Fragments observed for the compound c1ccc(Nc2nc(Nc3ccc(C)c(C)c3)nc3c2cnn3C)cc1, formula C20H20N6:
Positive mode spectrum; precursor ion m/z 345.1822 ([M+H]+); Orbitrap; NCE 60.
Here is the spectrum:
# 30-100%
199.0979 / 328.1560 [C20H18N5+]
# 5-30%
77.0385 [C6H5+] / 91.0542 [C7H7+] / 94.0650 [C6H8N+] / 95.0491 / 105.0447 / 105.0698 [C8H9+] / 106.0776 [C8H10+] / 120.0808 [C8H10N+] / 130.0652 / 131.0730 / 132.0808 / 145.0760 / 194.0966 / 224.0932 [C12H10N5+] / 227.1293 / 252.1244 [C14H14N5+] / 329.1517 [C19H17N6+] / 345.1824 [C20H21N6+]
